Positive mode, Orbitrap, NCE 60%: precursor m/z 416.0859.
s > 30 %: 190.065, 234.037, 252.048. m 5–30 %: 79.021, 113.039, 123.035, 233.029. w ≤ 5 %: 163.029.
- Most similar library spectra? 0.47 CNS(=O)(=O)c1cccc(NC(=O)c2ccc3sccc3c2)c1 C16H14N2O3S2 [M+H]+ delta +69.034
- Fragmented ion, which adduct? [M+H-H2O]+
- What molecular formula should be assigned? C23H16FN3O3S
- Identify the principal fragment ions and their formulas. 252.048 C15H10NOS+
- double_bond_equivalents: 17
- Putative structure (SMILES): O=C(CSc1nnc(-c2cccc(F)c2)o1)Nc1ccccc1C(=O)c1ccccc1
- Exam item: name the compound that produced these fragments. N-(2-benzoylphenyl)-2-[[5-(3-fluorophenyl)-1,3,4-oxadiazol-2-yl]sulfanyl]acetamide
